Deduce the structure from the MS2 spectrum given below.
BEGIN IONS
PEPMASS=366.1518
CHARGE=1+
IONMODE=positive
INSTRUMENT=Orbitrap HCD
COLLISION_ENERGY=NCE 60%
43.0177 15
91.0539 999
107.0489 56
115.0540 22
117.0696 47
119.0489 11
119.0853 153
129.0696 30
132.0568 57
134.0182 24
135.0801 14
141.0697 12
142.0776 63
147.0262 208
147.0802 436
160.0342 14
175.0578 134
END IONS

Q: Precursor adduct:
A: [M+H]+
Q: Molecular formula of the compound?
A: C22H23NO2S
Q: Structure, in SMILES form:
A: COc1ccccc1C1(C(=O)NC(C)Cc2csc3ccccc23)CC1
Q: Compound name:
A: N-[1-(1-Benzothiophen-3-yl)propan-2-yl]-1-(2-methoxyphenyl)cyclopropane-1-carboxamide
